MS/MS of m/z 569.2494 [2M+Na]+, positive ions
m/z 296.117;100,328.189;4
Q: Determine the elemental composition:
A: C12H17F2N3O2
Q: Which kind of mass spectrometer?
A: Bruker timsTOF Pro 2
Q: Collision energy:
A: 20 eV
Q: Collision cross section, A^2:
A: 236.8
